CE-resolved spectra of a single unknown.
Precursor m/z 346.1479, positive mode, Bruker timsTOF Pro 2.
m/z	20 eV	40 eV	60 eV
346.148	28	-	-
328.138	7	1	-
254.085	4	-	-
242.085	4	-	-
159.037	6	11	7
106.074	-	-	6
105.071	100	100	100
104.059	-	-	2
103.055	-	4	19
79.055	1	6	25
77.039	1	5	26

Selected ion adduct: [M+H]+. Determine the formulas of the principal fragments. 159.037 C6H5F2N2O+; 103.055 C8H7+; 79.055 C6H7+; 77.039 C6H5+. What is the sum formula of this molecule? C17H17F2N5O. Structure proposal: Cc1ccc(Cn2nccc2NC(=O)c2ccn(CC(F)F)n2)cc1.
